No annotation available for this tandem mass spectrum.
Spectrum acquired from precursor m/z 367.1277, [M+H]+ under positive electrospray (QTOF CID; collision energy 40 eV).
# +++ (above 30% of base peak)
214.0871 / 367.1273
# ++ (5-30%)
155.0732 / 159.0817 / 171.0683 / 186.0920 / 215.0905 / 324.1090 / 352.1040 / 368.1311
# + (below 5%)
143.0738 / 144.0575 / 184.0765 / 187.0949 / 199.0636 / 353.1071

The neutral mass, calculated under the [M+H]+ assumption, is 367.1277 - 1.0073 = 366.1204 Da.
formula_candidates=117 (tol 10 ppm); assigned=C18H17F3N2O3; error=+3.5 ppm; rdbe=10
Observed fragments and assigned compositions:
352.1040 C17H15F3N2O3+, loss of a methyl radical (CH3)
324.1090 C16H15F3N2O2+, loss of C2H3O
171.0683 C11H9NO+, loss of C7H9F3NO2
155.0732 C11H9N+, loss of C7H9F3NO3
Annotation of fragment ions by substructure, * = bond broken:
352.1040 *Oc1ccc(-c2cncc(C(=O)N3CCC(O)(C(F)(F)F)C3)c2)cc1
171.0683 *Oc1ccc(-c2cncc(*)c2)cc1
155.0732 *c1ccc(-c2cncc(*)c2)cc1
Confirmed: COc1ccc(-c2cncc(C(=O)N3CCC(O)(C(F)(F)F)C3)c2)cc1 (C18H17F3N2O3).
